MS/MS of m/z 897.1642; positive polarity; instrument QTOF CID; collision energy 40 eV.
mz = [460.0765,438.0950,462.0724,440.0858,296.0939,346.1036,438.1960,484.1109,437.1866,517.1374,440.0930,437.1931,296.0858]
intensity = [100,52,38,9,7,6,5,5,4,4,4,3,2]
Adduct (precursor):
[2M+Na]+
What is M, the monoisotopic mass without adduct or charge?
437.0864
Formula:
C21H21ClFNO4S
Identify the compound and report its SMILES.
O=C(NC1CC1c1ccc(Cl)c(F)c1)C1(S(=O)(=O)c2ccccc2)CCOCC1
